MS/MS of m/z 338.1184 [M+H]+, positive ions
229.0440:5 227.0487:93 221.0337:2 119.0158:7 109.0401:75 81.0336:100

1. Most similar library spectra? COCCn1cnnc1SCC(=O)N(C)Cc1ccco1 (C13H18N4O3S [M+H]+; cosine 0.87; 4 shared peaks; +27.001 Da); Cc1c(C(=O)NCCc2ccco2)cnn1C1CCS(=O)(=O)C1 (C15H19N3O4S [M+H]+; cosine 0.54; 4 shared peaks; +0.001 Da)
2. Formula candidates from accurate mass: C14H24ClNO4S (-1.0 ppm), C9H18F3N3O7 (+4.3 ppm), C15H19N3O4S (+4.4 ppm), C12H23N3O4S2 (-5.6 ppm), C18H15F4NO (+6.4 ppm); 66 CHNOPSFCl formulas within 10 ppm
3. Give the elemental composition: C15H19N3O4S
4. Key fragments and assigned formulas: 227.0487 C9H11N2O3S+; 109.0401 C5H5N2O+; 81.0336 C5H5O+
5. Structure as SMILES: Cc1c(C(=O)N(C)Cc2ccoc2)cnn1C1CCS(=O)(=O)C1
6. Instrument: Bruker timsTOF Pro 2
7. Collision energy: 40 eV
8. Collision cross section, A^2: 179.0
